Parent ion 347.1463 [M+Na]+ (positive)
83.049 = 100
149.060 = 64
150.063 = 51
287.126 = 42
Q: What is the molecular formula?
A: C17H24O6
Q: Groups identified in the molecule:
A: ester; ketone; alcohol
Q: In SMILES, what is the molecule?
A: CC=C(C)C(=O)OC1C=C(CO)C(=O)C(OC(C)=O)C1C(C)C
Q: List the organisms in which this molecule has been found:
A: Sphaeranthus suaveolens
Q: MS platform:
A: Orbitrap ID-X
Q: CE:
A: 30% (normalized)
